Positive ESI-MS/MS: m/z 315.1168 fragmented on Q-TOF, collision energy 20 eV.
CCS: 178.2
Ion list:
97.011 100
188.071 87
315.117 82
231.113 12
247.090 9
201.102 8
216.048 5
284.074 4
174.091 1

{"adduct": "[M+H]+", "formula": "C17H18N2O2S", "smiles": "CN(Cc1ccsc1)C(=O)c1cccc(NC(=O)C2CC2)c1"}
